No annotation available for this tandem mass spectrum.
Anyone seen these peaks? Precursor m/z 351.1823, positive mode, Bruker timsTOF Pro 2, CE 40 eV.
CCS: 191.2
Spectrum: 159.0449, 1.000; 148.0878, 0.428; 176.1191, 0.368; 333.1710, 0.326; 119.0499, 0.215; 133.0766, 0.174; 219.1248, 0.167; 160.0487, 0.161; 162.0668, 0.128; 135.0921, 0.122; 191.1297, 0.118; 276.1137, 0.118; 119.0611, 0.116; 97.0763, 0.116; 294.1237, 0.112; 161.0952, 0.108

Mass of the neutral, [M+H]+ basis: 351.1823 - 1.0073 = 350.1750 Da
Only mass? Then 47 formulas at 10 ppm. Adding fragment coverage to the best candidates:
C20H22N4O2 +2.1 ppm, 96%
C18H27N2O3P -2.6 ppm, 96%
C19H27ClN2O2 -3.1 ppm, 96%
Parsimony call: C20H22N4O2 (+2.1 ppm, RDBE 12) beats C18H27N2O3P, which covers the fragments equally but needs more heteroatom kinds.
Main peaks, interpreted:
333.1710 C20H21N4O+, loss of water (H2O)
219.1248 C11H15N4O+, loss of C9H8O
176.1191 C10H14N3+, loss of C10H9NO2
159.0449 C10H7O2+, loss of C10H16N4
148.0878 C8H10N3+, loss of C12H13NO2
133.0766 C8H9N2+, loss of C12H14N2O2
119.0499 C8H7O+, loss of C12H16N4O
Candidate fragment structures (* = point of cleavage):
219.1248 *C(=O)Nc1ccc(N2CCN(C)CC2)cn1
176.1191 *c1ccc(N2CCN(C)CC2)cn1
159.0449 *C(=O)c1oc2ccccc2c1C
119.0499 *c1oc2ccccc2c1*
The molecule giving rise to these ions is Cc1c(C(=O)Nc2ccc(N3CCN(C)CC3)cn2)oc2ccccc12 (C20H22N4O2).
